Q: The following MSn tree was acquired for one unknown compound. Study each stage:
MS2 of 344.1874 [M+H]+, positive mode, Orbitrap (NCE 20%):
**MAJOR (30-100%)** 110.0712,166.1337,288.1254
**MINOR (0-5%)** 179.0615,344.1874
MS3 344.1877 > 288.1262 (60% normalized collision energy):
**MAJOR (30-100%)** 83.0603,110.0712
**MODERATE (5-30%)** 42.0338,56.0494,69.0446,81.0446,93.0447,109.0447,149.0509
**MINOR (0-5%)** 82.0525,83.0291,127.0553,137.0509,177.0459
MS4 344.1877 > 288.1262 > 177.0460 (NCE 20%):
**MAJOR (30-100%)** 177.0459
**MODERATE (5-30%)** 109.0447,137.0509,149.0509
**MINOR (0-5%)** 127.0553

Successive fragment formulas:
C18H23FN5O+ -(C4H8)-> C14H15FN5O+ -(C5H9N3)-> C9H6FN2O+
Question: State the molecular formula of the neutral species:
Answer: C18H22FN5O
Question: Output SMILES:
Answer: Cc1cc(-c2noc(C(C)Nc3cnn(C(C)(C)C)c3)n2)ccc1F
